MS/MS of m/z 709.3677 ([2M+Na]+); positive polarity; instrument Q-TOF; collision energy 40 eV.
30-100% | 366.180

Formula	C19H25N3O3
Precursor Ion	C38H50N6NaO6+
Fragments	366.180 C19H25N3NaO3+
